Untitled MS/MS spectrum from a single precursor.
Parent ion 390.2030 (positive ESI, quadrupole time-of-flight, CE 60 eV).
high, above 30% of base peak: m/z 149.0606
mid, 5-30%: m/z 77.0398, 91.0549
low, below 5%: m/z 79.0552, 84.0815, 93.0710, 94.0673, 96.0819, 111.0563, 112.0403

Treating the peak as [M+H]+ leaves a neutral of 390.2030 - 1.0073 = 389.1957 Da.
Searched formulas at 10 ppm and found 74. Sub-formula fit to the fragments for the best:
C13H27N9O3S -0.1 ppm, 100%
C17H28FN3O6 -1.3 ppm, 100%
C20H27N3O5 +1.7 ppm, 99%
Fragment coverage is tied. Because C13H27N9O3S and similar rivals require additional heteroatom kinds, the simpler C20H27N3O5 is chosen (+1.7 ppm; RDBE 9).
Fragment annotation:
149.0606 C9H9O2+, loss of C11H19N3O3
96.0819 C6H10N+, loss of C14H18N2O5
91.0549 C7H7+, loss of C13H21N3O5
77.0398 C6H5+, loss of C14H23N3O5
Here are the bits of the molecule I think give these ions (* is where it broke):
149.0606 *C(=O)c1occ2c1CCCC2
In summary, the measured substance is C(=O)(NCC1(O)CCN(C(=O)c2occ3c2CCCC3)CC1)C1CCNC1=O, of composition C20H27N3O5.
